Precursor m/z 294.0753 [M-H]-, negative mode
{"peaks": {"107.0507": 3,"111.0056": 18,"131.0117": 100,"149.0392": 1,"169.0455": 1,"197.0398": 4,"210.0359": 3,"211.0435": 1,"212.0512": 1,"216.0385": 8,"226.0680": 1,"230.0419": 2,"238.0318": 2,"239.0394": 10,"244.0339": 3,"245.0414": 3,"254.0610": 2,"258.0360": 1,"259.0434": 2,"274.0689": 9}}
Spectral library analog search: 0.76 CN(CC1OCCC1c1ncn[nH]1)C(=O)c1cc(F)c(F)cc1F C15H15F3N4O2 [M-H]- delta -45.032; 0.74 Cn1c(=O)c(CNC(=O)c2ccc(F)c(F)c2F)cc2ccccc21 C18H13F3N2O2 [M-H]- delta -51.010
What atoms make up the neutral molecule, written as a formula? C15H12F3NO2
Main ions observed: 274.0689 C15H10F2NO2-; 245.0414 C14H7F2O2-; 239.0394 C14H6FNO2-; 131.0117 C6H2F3-; 111.0056 C6HF2-
Unsaturation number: 9
Q: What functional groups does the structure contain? amide; phenol; benzene ring; aryl fluoride
Structural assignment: CN(Cc1cccc(O)c1)C(=O)c1ccc(F)c(F)c1F
MS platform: Bruker timsTOF Pro 2
Collision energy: 40 eV
CCS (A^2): 165.2
